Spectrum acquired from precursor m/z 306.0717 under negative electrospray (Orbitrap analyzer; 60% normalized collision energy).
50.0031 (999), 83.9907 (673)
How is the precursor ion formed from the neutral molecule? [M-H]-
Which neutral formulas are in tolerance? C14H14FN3O2S (-0.3 ppm), C9H15ClFN7S (+2.5 ppm), C17H13N3OS (+3.4 ppm); 26 CHNOPSFCl formulas within 5 ppm
State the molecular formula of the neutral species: C14H14FN3O2S
Ion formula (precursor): C14H13FN3O2S-
Structure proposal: CCNC(=O)c1nc(C(=O)NCc2ccccc2F)cs1
